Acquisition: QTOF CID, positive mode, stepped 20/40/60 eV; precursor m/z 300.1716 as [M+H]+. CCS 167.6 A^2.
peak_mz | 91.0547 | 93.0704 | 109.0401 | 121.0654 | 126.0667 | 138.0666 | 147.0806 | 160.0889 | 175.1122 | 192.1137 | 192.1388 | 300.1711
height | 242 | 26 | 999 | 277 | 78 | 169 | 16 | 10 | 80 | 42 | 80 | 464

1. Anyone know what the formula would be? C17H21N3O2
2. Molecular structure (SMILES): COc1ccccc1CC1CCCN1C(=O)c1cc(C)[nH]n1
3. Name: 3-{2-[(2-methoxyphenyl)methyl]pyrrolidine-1-carbonyl}-5-methyl-1H-pyrazole
